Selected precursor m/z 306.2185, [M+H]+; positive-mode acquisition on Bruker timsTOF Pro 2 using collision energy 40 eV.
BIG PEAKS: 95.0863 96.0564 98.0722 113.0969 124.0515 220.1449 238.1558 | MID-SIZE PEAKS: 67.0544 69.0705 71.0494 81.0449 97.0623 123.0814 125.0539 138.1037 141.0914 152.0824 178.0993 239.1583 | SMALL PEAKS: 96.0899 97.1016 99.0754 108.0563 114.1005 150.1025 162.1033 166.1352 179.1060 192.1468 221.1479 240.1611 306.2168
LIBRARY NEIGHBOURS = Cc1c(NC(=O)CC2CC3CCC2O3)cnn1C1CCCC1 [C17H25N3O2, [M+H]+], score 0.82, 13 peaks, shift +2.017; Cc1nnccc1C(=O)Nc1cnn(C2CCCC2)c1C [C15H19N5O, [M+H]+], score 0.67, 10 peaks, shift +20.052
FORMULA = C17H27N3O2
FRAGMENTS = 238.1558 C12H20N3O2+; 124.0515 C5H6N3O+; 98.0722 C4H8N3+
SMILES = CCC1OCCCC1C(=O)Nc1cnn(C2CCCC2)c1C
NAME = N-(1-cyclopentyl-5-methyl-1H-pyrazol-4-yl)-2-ethyloxane-3-carboxamide
